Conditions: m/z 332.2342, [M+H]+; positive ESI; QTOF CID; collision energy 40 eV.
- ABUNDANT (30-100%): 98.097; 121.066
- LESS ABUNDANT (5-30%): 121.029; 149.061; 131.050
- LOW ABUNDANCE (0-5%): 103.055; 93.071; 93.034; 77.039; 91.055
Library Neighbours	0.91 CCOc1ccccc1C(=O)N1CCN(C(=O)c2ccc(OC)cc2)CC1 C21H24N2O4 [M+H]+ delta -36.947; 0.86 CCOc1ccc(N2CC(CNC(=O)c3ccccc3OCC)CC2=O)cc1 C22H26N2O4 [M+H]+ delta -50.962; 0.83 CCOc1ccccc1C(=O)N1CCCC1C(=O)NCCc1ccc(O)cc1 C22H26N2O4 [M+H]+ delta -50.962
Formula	C19H29N3O2
Precursor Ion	C19H30N3O2+
Fragments	149.061 C9H9O2+, 131.050 C9H7O+, 121.066 C8H9O+, 121.029 C7H5O2+, 98.097 C6H12N+
Rdbe	7
Smiles	CCOc1ccccc1C(=O)N1CCN(CC2CCNCC2)CC1
